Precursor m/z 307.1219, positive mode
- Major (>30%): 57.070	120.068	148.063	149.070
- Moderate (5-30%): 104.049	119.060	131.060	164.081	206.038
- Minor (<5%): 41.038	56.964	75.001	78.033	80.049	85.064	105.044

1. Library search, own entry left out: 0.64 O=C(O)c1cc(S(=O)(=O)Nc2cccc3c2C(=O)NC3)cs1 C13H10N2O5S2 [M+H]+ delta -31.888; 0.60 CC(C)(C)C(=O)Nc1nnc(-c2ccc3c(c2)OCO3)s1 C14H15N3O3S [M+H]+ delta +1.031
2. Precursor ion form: [M+H]+
3. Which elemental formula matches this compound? C14H18N4O2S
4. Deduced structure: Cc1cc(C)n(NC(=S)NC(=O)CC(C)C)c(=O)c1C#N
5. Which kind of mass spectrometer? Orbitrap ID-X
6. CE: 60% (normalized)
